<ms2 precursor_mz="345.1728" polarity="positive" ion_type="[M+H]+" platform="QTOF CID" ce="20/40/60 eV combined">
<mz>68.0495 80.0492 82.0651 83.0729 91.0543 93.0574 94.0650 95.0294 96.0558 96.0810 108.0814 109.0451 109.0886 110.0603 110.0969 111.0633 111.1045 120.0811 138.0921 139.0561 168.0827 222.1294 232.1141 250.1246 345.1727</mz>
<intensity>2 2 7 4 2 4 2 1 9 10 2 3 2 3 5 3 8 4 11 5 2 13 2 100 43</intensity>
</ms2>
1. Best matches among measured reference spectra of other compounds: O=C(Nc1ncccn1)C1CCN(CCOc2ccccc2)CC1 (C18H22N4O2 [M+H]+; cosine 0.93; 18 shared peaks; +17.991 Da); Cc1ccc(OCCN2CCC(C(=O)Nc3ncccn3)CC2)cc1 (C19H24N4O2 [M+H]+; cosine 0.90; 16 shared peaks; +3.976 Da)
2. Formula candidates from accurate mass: C18H21FN4O2 (+1.9 ppm), C18H30ClO2P (-4.9 ppm), C13H30ClN2O4P (+6.8 ppm); 56 CHNOPSFCl formulas within 10 ppm
3. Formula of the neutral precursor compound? C18H21FN4O2
4. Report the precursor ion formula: C18H22FN4O2+
5. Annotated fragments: 250.1246 C14H17FNO2+; 222.1294 C13H17FNO+; 96.0810 C6H10N+
6. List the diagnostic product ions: 109.0451 = fluorobenzyl
7. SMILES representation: O=C(Nc1ncccn1)C1CCN(CCOc2cccc(F)c2)CC1
